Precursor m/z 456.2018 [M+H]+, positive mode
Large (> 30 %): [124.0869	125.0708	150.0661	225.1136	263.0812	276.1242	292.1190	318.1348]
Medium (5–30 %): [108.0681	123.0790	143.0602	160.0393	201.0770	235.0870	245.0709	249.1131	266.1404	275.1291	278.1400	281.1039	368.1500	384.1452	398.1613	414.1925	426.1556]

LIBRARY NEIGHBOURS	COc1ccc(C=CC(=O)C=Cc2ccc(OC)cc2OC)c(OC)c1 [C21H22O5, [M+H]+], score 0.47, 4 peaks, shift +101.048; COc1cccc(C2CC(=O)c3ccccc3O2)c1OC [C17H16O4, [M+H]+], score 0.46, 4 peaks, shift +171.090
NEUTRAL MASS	455.1957
CANDIDATE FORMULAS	C20H26N9O2P (-0.4 ppm), C26H25N5O3 (-2.7 ppm), C25H33Cl2F2N (-2.8 ppm), C23H34FNO3S2 (-4.2 ppm), C22H29N7S2 (+4.3 ppm); 84 CHNOPSFCl formulas within 5 ppm
FORMULA	C26H25N5O3
PRECURSOR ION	C26H26N5O3+
FRAGMENTS	384.1452 C22H18N5O2+; 368.1500 C22H18N5O+; 318.1348 C18H16N5O+; 292.1190 C16H14N5O+; 276.1242 C16H14N5+
SMILES	c1(O)ccc(C2CC(=O)Nc3c2c(-c2ccccc2)nn3-c2nc(C)cc(C)n2)cc1OCC
INSTRUMENT	Orbitrap ID-X
COLLISION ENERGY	60% (normalized)
